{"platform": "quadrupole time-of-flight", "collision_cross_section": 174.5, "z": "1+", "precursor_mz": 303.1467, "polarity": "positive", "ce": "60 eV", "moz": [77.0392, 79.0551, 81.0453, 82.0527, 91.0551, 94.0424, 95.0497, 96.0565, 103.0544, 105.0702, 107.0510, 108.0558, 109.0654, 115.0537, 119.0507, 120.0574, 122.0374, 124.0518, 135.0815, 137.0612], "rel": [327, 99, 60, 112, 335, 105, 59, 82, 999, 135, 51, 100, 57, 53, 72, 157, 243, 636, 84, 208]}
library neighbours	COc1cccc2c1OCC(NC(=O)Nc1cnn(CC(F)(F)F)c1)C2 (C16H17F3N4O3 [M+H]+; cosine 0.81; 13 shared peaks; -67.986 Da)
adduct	[M+H]+
candidate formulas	C15H18N4O3 (+5.1 ppm), C10H19ClN8O (+7.9 ppm), C10H18F4N4O2 (+9.4 ppm), C14H23ClF4 (-10.0 ppm); 33 CHNOPSFCl formulas within 10 ppm
formula	C15H18N4O3
fragments	124.0518 C5H6N3O+; 103.0544 C8H7+; 91.0551 C7H7+
diagnostic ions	91.0551 = benzyl/tropylium; 77.0392 = phenyl
smiles	COc1cccc2c1OCC(NC(=O)Nc1cnn(C)c1)C2
name	1-(8-methoxy-3,4-dihydro-2H-1-benzopyran-3-yl)-3-(1-methyl-1H-pyrazol-4-yl)urea
